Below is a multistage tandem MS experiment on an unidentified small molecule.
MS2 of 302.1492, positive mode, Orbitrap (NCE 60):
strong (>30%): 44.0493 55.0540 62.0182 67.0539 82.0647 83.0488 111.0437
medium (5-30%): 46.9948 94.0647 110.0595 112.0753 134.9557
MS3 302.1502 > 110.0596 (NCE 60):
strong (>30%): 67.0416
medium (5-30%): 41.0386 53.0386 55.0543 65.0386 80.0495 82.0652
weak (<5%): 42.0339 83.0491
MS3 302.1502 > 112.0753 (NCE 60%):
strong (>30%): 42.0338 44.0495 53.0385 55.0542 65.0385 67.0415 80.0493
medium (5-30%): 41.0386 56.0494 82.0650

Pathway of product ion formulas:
C16H20N3O3+ -(C10H12N2O2)-> C6H8NO+
C16H20N3O3+ -(C10H10N2O2)-> C6H10NO+
1. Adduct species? [M+H]+
2. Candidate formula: C16H19N3O3
3. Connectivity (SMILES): CCOc1ccc(-c2noc(C34CNCC3COC4)n2)cc1
